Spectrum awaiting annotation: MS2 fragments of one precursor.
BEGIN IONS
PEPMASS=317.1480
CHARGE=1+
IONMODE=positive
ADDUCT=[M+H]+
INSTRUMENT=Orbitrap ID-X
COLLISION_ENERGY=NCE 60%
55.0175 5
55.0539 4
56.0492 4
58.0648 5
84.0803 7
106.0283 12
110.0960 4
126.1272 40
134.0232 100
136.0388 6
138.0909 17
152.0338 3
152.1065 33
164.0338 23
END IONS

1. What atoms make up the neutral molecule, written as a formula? C17H20N2O4
2. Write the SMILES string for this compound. CC1CCN(C2CC(=O)N(c3ccc4c(c3)OCO4)C2=O)CC1
